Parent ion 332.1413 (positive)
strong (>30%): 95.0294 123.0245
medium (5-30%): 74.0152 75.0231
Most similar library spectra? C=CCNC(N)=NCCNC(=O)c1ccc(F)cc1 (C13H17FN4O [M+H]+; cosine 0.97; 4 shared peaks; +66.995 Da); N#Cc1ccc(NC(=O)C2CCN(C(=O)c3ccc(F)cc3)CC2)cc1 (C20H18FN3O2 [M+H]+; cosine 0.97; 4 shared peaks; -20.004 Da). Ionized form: [M+H]+. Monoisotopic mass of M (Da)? 331.1332. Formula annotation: C17H18FN3O3. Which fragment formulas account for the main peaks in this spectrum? 123.0245 C7H4FO+; 95.0294 C6H4F+; 75.0231 C6H3+. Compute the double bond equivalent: 10. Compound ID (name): 1-(2-fluorobenzoyl)-N-(5-methyl-1,2-oxazol-3-yl)piperidine-4-carboxamide. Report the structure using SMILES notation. C1(C(=O)Nc2cc(C)on2)CCN(C(=O)c2ccccc2F)CC1. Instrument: Bruker timsTOF Pro 2. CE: 60 eV. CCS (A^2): 175.1.
